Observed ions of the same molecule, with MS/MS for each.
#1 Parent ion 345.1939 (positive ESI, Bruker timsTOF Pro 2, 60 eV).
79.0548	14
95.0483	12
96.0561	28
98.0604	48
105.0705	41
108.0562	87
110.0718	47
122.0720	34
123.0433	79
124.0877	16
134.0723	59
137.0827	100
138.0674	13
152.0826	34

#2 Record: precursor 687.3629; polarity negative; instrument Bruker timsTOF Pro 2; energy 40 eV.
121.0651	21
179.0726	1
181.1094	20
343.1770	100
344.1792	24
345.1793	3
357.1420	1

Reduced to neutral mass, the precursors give 344.1866 from 345.1939 as [M+H]+, 344.1851 from 687.3629 as [2M-H]-.
1. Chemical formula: C18H24N4O3
2. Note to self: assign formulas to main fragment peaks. from the [2M-H]- precursor, 343.1770 C18H23N4O3-; 181.1094 C8H13N4O-; 121.0651 C8H9O-
3. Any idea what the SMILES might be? Cc1cccc(C)c1OCC(=O)N(C)CC1OCCC1c1ncn[nH]1
